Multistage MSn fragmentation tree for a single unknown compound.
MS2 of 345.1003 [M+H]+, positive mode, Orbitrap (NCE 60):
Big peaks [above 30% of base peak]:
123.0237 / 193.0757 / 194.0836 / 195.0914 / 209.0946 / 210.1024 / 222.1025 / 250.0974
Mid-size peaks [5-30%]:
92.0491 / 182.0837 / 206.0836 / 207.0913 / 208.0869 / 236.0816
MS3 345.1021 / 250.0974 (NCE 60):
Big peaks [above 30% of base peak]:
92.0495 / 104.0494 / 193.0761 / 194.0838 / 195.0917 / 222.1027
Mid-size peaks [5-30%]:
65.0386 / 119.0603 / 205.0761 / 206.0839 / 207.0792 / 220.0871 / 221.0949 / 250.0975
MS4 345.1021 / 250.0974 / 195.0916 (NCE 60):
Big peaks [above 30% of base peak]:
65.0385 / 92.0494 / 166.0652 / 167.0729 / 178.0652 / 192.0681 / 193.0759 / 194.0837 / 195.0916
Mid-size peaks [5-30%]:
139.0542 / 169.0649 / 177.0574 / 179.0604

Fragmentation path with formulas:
C16H17N4O3S+, minus CH5NO2S gives C15H12N3O+, minus C2HNO gives C13H11N2+
Which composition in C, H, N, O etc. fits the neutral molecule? C16H16N4O3S
SMILES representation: CNS(=O)(=O)CC(=O)Nc1ccc(-n2ncc3ccccc32)cc1
